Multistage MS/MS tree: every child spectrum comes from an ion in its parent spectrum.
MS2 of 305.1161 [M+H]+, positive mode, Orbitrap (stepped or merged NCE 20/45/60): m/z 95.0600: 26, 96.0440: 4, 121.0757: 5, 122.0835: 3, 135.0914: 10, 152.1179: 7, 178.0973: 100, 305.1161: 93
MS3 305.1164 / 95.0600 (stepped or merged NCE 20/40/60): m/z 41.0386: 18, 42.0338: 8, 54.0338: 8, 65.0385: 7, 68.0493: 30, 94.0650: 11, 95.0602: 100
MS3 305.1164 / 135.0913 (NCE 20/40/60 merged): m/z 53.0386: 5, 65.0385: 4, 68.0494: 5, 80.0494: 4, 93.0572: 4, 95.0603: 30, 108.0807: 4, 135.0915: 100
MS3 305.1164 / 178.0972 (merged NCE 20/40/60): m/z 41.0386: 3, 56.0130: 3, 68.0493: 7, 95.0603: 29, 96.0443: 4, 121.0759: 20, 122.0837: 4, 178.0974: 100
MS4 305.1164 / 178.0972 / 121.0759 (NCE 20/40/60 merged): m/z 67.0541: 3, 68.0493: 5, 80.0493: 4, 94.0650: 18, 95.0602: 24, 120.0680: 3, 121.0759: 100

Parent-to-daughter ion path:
C15H18ClN4O+, minus C10H11ClN2O gives C5H7N2+
C15H18ClN4O+, minus C7H7ClN2O gives C8H11N2+
C15H18ClN4O+, minus C6H6ClN gives C9H12N3O+, minus C2H3NO gives C7H9N2+
Q: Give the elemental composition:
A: C15H17ClN4O
Q: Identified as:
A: N-(2-chlorophenyl)-3-[(4-methyl-1H-pyrazol-1-yl)methyl]azetidine-1-carboxamide
Q: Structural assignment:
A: Cc1cnn(CC2CN(C(=O)Nc3ccccc3Cl)C2)c1
